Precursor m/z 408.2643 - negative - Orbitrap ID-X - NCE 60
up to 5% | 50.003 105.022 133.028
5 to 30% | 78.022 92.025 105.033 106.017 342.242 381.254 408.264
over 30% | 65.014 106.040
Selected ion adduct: [M-H]-. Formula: C25H35N3O2. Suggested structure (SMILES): CC1(O)CCC2C(CCC3C2CCC2(C)C(C(=O)Cn4cc(C#N)cn4)CCC32)C1. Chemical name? Zuranolone.
